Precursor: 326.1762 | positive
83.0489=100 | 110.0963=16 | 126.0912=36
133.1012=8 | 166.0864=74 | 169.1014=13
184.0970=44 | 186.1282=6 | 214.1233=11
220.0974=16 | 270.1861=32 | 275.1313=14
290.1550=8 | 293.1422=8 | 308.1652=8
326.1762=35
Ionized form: [M+H]+. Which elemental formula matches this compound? C20H23NO3. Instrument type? Orbitrap ID-X. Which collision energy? NCE 60.
